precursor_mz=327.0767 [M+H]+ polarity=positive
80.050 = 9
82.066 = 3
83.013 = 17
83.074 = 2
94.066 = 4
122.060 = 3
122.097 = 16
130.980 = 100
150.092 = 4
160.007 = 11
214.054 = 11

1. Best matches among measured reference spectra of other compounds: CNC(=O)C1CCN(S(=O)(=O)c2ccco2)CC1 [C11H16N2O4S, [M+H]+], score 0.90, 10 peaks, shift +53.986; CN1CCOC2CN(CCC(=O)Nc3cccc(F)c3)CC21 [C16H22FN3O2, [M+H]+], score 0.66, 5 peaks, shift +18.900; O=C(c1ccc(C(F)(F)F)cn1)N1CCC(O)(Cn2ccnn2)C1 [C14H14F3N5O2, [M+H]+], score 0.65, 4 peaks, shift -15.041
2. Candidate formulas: C12H14N4O5S (+2.9 ppm), C10H16F2N4O2S2 (+3.5 ppm), C11H16ClF5O3 (-4.3 ppm), C8H18Cl2F2N4O3 (-9.1 ppm); 89 CHNOPSFCl formulas within 10 ppm
3. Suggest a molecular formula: C12H14N4O5S
4. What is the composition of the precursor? C12H15N4O5S+
5. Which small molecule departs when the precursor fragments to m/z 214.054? C3H3N3O2
6. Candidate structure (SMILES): O=C(O)c1cn(C2CCCN(S(=O)(=O)c3ccco3)C2)nn1
7. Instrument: Bruker timsTOF Pro 2
8. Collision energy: 40 eV
9. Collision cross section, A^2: 169.9
